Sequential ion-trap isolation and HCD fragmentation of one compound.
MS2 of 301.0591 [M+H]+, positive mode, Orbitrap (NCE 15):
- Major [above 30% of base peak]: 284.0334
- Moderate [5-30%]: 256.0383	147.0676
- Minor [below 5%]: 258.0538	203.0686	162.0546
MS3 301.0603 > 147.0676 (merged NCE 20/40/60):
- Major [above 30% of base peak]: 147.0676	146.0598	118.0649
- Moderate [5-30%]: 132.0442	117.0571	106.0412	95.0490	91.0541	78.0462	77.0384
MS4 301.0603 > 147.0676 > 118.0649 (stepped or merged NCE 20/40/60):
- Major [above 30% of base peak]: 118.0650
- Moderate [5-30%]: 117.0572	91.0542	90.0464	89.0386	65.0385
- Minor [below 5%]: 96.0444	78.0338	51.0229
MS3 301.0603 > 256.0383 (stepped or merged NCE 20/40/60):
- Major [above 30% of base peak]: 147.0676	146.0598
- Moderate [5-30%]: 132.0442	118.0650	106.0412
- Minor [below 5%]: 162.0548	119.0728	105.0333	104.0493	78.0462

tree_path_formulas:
C10H13N4O5S+ -(CH4N3O4S)-> C9H9NO+ -(CHO)-> C8H8N+
C10H13N4O5S+ -(CH3NO)-> C9H10N3O4S+
Q: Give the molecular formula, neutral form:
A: C10H12N4O5S
Q: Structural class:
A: Indoles and derivatives
Q: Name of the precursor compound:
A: Carbazochrome sulfonic acid
Q: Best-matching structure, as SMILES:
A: CN1c2cc(O)c(N=NC(N)=O)cc2CC1S(=O)(=O)O
